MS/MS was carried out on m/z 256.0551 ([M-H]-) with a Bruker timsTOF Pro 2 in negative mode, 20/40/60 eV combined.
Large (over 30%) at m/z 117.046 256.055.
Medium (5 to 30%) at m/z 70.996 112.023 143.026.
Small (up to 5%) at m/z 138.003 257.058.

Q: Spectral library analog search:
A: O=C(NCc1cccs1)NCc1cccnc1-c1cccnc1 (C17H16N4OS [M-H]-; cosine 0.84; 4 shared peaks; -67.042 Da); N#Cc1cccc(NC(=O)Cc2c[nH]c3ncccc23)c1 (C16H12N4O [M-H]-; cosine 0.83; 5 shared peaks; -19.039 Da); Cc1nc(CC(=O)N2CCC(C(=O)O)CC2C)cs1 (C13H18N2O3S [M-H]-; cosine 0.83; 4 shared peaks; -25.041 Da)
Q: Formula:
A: C13H11N3OS
Q: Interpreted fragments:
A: 143.026 C8H3N2O-; 138.003 C6H4NOS-; 117.046 C7H5N2-; 112.023 C5H6NS-
Q: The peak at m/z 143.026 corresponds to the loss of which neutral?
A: C5H7NS
Q: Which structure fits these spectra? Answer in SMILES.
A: Cc1nc(CC(=O)Nc2ccc(C#N)cc2)cs1
Q: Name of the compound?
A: N-(4-cyanophenyl)-2-(2-methyl-1,3-thiazol-4-yl)acetamide
